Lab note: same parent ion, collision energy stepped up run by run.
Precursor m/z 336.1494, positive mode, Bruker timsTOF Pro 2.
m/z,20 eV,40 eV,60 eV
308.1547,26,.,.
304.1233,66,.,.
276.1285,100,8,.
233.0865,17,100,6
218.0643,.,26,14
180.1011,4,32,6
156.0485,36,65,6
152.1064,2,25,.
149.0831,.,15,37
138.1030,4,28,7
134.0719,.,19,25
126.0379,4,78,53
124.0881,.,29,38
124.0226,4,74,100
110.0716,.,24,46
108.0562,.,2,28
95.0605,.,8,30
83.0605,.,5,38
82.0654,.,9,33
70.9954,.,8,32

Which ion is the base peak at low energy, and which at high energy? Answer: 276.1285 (C13H18N5S+) and 124.0226 (C6H6NS+), respectively.
In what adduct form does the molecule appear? [M+H]+
Major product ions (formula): 308.1547 C14H22N5OS+, 304.1233 C14H18N5OS+, 276.1285 C13H18N5S+, 233.0865 C11H13N4S+, 156.0485 C7H10NOS+, 149.0831 C7H9N4+, 138.1030 C7H12N3+, 134.0719 C7H8N3+
Formula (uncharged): C15H21N5O2S
Please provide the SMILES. C(c1csc(C(C)OC)n1)N1CCN(c2cnn(C)c2)C(=O)C1
